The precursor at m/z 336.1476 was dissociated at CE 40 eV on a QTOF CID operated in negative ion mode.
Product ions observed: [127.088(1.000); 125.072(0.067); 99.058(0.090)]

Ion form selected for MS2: [M-H]-. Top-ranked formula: C17H24ClN3O2. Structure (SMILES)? CNC(=O)C1CCCN1C(=O)NCC(C)(C)c1cccc(Cl)c1.
